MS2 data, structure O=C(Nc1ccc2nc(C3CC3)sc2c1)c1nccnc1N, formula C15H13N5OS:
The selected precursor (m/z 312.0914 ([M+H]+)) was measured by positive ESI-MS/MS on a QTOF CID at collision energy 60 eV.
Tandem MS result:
# 30-100%
217.044 [C11H9N2OS+], 161.018 [C8H5N2S+], 189.012 [C9H5N2OS+], 150.001, 106.029, 123.056, 122.006, 177.012 [C8H5N2OS+]
# 5-30%
134.006 [C7H4NS+], 80.050, 78.034, 215.029 [C11H7N2OS+], 191.065 [C10H11N2S+], 176.004, 202.020, 107.049, 96.056 [C4H6N3+]
